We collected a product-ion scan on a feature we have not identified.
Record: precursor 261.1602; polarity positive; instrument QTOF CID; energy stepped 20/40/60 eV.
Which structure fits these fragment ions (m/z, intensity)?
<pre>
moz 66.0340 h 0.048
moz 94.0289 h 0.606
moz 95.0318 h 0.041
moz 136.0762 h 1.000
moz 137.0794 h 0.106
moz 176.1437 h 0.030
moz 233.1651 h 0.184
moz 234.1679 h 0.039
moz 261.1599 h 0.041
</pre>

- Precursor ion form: [M+H-NH3]+
- State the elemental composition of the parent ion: C15H21N2O2+
- Which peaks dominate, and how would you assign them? 233.1651 C14H21N2O+; 136.0762 C8H10NO+; 94.0289 C5H4NO+
- Molecular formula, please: C15H23N3O2
- Compute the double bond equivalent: 6
- Which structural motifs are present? amide
- Structural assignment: c1cc(C(=O)N(C)C2(C(N)=O)CCCC2)n(C(C)C)c1
